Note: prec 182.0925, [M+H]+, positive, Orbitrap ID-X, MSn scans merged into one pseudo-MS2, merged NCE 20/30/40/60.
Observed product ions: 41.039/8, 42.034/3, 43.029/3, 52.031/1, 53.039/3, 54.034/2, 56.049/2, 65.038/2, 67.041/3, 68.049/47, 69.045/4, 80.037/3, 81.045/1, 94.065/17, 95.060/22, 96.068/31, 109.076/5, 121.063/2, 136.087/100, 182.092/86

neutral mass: 181.0851
candidate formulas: C8H11N3O2 (+0.5 ppm)
formula: C8H11N3O2
smiles: c1(CC(=O)O)nc(C2CC2)nn1C
